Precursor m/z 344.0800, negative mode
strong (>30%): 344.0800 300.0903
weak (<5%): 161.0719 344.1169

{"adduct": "[M-H]-", "formula": "C17H16ClN3O3", "fragments": "300.0903 C16H15ClN3O-; 161.0719 C9H9N2O-", "smiles": "Cn1c(=O)n(C)c2cc(CNc3ccc(Cl)c(C(=O)O)c3)ccc21", "name": "2-chloro-5-{[(1,3-dimethyl-2-oxo-2,3-dihydro-1H-benzimidazol-5-yl)methyl]amino}benzoic acid", "instrument": "Orbitrap ID-X, MSn scans merged into one pseudo-MS2", "collision_energy": "stepped or merged NCE 15/20/40/60"}
